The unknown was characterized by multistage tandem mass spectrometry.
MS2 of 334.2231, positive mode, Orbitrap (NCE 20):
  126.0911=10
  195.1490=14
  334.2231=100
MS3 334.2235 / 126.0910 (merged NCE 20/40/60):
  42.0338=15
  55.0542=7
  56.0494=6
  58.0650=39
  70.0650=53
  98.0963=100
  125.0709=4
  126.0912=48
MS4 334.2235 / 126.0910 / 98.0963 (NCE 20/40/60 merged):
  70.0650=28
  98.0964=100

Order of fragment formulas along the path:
C17H28N5O2+, minus C10H16N4O gives C7H12NO+, minus CO gives C6H12N+
1. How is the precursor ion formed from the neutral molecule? [M+H]+
2. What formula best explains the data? C17H27N5O2
3. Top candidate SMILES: CN1CCCC(C(=O)N2CCC(Oc3ccc(N(C)C)nn3)C2)C1
